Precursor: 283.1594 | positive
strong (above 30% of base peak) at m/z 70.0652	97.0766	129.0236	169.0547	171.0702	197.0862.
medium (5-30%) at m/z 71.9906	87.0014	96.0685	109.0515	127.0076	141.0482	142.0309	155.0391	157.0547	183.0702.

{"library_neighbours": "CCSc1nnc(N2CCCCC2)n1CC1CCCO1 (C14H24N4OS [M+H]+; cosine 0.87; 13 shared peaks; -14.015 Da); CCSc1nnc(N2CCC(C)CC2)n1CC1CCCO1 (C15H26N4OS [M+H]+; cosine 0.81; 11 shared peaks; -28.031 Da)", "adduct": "[M+H]+", "candidate_formulas": "C13H22N4OS (+2.4 ppm), C11H27N2O2PS (-3.4 ppm), C12H24ClFN2O2 (+3.9 ppm), C10H26N4OS2 (-9.5 ppm); 17 CHNOPSFCl formulas within 10 ppm", "formula": "C13H22N4OS", "fragments": "197.0862 C8H13N4S+, 183.0702 C7H11N4S+, 171.0702 C6H11N4S+, 169.0547 C6H9N4S+, 70.0652 C4H8N+", "smiles": "CCSc1nnc(N2CCCC2)n1CC1CCCO1", "name": "3-(ethylsulfanyl)-4-[(oxolan-2-yl)methyl]-5-(pyrrolidin-1-yl)-4H-1,2,4-triazole", "instrument": "Bruker timsTOF Pro 2", "collision_energy": "60 eV", "ccs": "162.9"}
